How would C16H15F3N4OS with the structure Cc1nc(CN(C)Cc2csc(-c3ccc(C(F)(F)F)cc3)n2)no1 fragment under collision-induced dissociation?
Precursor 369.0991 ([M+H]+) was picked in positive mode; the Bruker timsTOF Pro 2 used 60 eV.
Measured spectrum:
+++ (30-100%)	70.9957 172.0377 242.0254 [C11H7F3NS+]
++ (5-30%)	171.0420 215.0146
+ (0-5%)	145.0262 [C7H4F3+] 188.9998 196.0381 198.0516 213.0643 230.0244 [C10H7F3NS+]
